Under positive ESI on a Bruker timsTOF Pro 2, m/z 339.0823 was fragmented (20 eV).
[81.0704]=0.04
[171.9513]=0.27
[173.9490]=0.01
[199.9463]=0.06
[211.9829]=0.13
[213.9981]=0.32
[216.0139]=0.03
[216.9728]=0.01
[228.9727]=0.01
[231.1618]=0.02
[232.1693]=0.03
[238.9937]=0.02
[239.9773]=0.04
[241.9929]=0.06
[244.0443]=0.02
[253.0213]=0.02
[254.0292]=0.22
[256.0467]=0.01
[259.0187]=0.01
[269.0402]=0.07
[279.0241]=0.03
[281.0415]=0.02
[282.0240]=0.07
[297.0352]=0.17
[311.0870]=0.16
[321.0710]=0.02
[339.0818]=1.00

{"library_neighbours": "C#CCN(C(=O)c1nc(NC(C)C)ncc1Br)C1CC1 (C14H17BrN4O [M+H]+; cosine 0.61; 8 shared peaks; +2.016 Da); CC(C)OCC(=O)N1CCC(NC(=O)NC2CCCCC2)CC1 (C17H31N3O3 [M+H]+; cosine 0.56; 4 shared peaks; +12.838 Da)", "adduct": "[M+H]+", "formula": "C14H19BrN4O", "fragments": "311.0870 C13H20BrN4+; 297.0352 C11H14BrN4O+; 254.0292 C10H13BrN3+; 213.9981 C7H9BrN3+; 171.9513 C4H3BrN3+", "smiles": "C=CCN(C(=O)c1nc(NC(C)C)ncc1Br)C1CC1"}
